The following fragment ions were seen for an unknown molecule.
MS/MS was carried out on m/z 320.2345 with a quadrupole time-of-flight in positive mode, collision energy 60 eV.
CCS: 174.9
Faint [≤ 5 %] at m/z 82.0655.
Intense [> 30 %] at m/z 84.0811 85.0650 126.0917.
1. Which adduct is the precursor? [M+H]+
2. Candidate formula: C18H29N3O2
3. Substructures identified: amide, methoxy, pyrrolidine, imidazole
4. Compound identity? 2-(1-methoxycyclobutyl)-1-(2-{[2-(propan-2-yl)-1H-imidazol-1-yl]methyl}pyrrolidin-1-yl)ethan-1-one
5. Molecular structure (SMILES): COC1(CC(=O)N2CCCC2Cn2ccnc2C(C)C)CCC1
